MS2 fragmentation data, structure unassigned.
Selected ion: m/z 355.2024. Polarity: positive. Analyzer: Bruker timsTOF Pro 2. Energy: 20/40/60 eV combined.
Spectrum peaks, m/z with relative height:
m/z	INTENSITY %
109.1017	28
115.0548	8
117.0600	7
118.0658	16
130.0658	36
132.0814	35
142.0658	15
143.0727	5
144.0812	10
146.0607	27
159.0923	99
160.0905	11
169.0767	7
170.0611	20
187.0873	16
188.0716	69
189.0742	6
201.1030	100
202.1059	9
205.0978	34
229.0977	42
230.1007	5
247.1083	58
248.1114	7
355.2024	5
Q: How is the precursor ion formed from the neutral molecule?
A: [M+H]+
Q: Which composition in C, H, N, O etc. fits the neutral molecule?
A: C21H26N2O3
Q: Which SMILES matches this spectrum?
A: CC(=O)NC(Cc1c[nH]c2ccccc12)C(=O)OCC1CC2CCC1C2
